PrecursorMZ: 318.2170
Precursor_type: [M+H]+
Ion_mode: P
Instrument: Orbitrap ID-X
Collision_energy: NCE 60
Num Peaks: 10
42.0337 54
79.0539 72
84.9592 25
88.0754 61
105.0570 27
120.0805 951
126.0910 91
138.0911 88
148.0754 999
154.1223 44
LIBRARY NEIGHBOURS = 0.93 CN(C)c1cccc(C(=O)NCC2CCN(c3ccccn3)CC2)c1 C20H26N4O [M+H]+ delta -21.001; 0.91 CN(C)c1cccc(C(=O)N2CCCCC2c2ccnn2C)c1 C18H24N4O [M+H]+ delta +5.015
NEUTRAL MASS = 317.2103
CANDIDATE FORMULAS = C18H27N3O2 (-1.9 ppm), C13H27F4N3O (+2.2 ppm), C11H24FN9O (+3.0 ppm); 6 CHNOPSFCl formulas within 5 ppm
FORMULA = C18H27N3O2
GROUPS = amide, tertiary amine, aniline nitrogen, benzene ring, morpholine
SMILES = CN(C)c1cccc(C(=O)NCC2(N3CCOCC3)CCC2)c1
